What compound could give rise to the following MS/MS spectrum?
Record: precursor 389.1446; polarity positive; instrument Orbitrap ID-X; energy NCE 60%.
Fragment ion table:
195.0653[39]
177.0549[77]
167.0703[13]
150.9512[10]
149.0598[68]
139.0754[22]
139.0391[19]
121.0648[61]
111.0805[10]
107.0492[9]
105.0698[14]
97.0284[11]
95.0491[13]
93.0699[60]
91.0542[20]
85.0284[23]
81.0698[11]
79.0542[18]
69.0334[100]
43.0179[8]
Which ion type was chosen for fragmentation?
[M+H]+
Which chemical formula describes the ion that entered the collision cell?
C17H25O10+
From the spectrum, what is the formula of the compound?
C17H24O10
Assign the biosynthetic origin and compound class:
Terpenoids > Monoterpenoids
Library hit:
Verbenalin
Structure, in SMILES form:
COC(=O)C1=COC(OC2OC(CO)C(O)C(O)C2O)C2C(C)CC(=O)C12
Known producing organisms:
Verbena officinalis, Verbena hastata, Penstemon secundiflorus, Verbena stricta, among others
